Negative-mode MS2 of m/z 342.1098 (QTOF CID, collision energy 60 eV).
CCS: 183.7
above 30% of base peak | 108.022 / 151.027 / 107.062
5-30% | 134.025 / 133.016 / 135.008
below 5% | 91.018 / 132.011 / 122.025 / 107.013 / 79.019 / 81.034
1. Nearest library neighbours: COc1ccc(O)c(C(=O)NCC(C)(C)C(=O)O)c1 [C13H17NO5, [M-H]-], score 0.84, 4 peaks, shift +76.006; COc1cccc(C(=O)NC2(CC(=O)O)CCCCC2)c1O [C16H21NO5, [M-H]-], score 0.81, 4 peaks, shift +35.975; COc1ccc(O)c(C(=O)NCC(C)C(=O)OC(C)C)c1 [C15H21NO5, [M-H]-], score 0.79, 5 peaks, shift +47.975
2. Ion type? [M-H]-
3. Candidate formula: C17H17N3O5
4. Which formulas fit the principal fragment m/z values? 151.027 C7H5NO3-; 134.025 C7H4NO2-; 107.062 C6H7N2-
5. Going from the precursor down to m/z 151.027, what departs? C10H11N2O2
6. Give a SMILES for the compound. n1c(C)cccc1NC(=O)CCNC(=O)c1cc2c(cc1O)OCO2
7. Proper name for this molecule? 3-[(6-hydroxy-1,3-dioxaindan-5-yl)formamido]-N-(6-methylpyridin-2-yl)propanamide
